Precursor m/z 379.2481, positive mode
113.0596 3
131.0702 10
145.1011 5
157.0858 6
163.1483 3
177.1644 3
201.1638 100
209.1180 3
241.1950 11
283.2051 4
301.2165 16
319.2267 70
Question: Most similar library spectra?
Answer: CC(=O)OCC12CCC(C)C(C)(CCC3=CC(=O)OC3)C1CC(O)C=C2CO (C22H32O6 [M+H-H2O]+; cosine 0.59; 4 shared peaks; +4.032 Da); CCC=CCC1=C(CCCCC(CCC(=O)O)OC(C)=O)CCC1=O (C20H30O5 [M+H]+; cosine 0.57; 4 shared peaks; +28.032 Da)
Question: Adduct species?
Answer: [M+H]+
Question: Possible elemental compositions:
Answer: C22H34O5 (+0.5 ppm), C23H38S2 (-1.8 ppm), C15H31F5N4O (-2.6 ppm); 17 CHNOPSFCl formulas within 5 ppm
Question: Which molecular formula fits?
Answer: C22H34O5
Question: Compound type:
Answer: Lipids and lipid-like molecules > Prenol lipids > Diterpenoids
Question: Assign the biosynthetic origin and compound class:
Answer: Terpenoids / Diterpenoids
Question: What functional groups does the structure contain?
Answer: carboxylic acid; ester
Question: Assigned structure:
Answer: CC(=O)OCC1=CCC2C(C)(C)CCCC2(C)C12CCC(C)(CC(=O)O)O2
Question: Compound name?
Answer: 17-Acetoxygrindelic acid
Question: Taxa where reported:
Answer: Grindelia hirsutula, Grindelia camporum and others
Question: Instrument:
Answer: Orbitrap ID-X
Question: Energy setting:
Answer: 15% (normalized)
